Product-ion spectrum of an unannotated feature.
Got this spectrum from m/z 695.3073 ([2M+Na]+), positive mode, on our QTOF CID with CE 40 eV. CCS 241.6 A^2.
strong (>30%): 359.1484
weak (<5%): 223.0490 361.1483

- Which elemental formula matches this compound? C19H20N4O2
- Structure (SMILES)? c1cccc(C(C)N(C)C(=O)CCc2nc3ccccc3c(=O)[nH]2)n1
